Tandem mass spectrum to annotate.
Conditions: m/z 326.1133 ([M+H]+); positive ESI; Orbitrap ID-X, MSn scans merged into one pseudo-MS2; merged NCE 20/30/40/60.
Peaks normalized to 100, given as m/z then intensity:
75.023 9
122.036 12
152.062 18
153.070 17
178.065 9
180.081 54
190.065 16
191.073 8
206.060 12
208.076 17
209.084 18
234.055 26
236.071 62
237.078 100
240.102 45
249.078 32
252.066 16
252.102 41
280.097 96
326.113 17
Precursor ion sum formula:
C17H16N3O4+
Major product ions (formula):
122.036 C7H6O2+; 75.023 C6H3+
Which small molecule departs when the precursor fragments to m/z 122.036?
C10H10N3O2
Formula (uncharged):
C17H15N3O4
How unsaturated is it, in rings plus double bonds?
12
What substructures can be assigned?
carboxylic acid; methoxy; benzene ring
Structure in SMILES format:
COc1ccc(-n2nnc(C(=O)O)c2-c2ccccc2)cc1OC
What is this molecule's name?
1-(3,4-dimethoxyphenyl)-5-phenyl-1H-1,2,3-triazole-4-carboxylic acid
